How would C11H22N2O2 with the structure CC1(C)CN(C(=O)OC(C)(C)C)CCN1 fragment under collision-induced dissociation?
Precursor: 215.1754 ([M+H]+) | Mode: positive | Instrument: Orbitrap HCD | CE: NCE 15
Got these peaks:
'57.070' '7' "C4H9+"; '98.096' '2' "C6H12N+"; '115.122' '28' "C6H15N2+"; '142.086' '5' "C7H12NO2+"; '159.112' '100' "C7H15N2O2+"; '172.075' '3'; '215.175' '3' "C11H23N2O2+"
